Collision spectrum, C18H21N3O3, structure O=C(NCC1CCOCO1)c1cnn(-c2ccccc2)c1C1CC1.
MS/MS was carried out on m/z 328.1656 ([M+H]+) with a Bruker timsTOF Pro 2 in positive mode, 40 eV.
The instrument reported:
183.092 (100) "C12H11N2+"
211.087 (39) "C13H11N2O+"
182.084 (17) "C12H10N2+"
156.082 (10)
168.070 (9) "C11H8N2+"
166.066 (9) "C12H8N+"
167.073 (7) "C12H9N+"
181.077 (5) "C12H9N2+"
129.071 (4)
185.108 (4) "C12H13N2+"
195.057 (3) "C12H7N2O+"
144.081 (3)
143.073 (2)
